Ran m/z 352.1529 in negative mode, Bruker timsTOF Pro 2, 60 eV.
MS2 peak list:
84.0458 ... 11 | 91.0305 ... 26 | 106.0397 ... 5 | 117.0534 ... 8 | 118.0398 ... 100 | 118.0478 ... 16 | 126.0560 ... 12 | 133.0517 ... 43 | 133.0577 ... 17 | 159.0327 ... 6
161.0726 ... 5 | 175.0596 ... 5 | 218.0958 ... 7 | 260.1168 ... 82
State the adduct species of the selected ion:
[M-H]-
Which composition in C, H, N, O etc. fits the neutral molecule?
C17H19N7O2
SMILES:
CN1C(=O)CCC(C(=O)Nc2nnc3ccccn23)C1c1ccnn1C
